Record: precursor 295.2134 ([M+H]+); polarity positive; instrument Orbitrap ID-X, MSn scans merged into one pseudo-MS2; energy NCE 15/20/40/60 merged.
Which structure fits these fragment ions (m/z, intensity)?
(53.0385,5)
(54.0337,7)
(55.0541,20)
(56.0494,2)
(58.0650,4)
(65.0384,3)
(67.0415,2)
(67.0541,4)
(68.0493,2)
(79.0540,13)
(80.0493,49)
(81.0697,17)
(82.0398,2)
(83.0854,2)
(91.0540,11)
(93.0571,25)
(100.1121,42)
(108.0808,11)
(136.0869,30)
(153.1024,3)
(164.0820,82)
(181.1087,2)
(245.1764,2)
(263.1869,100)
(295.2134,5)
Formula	C15H26N4O2
Smiles	CCC(CC)(CNC(=O)C1(Cc2cn[nH]n2)CCC1)OC
